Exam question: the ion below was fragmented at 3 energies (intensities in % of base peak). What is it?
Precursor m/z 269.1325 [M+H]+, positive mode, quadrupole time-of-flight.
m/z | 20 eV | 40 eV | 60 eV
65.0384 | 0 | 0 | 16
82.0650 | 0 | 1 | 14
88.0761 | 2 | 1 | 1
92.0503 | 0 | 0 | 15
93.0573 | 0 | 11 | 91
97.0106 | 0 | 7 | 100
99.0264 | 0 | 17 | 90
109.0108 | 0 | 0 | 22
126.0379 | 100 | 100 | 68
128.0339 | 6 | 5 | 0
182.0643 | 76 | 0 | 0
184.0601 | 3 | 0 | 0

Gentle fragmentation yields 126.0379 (C6H8NS+) as the main ion, while stronger fragmentation makes 97.0106 (C5H5S+) the main ion.
{"fragments": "182.0643 C9H12NOS+; 126.0379 C6H8NS+; 109.0108 C6H5S+; 99.0264 C5H7S+; 97.0106 C5H5S+; 93.0573 C6H7N+; 92.0503 C6H6N+; 82.0650 C5H8N+", "formula": "C13H20N2O2S", "smiles": "CCC(=O)NCC(c1cccs1)N1CCOCC1"}
